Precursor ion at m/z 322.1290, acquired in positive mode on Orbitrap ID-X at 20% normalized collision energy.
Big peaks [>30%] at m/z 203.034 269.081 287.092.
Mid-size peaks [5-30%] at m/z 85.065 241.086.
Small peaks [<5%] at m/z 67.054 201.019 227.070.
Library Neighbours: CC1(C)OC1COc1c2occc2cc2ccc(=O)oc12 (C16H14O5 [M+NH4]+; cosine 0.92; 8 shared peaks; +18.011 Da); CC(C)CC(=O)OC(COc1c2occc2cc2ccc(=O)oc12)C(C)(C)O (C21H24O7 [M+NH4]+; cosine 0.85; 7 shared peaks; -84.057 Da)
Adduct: [M+NH4]+
Formula: C16H16O6
Class: Furanocoumarins
Np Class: Shikimates and Phenylpropanoids; Coumarins; Furocoumarins
Smiles: CC(C)(O)C(O)COc1c2occc2cc2ccc(=O)oc12
Name: Heraclenol
Main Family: Rutaceae
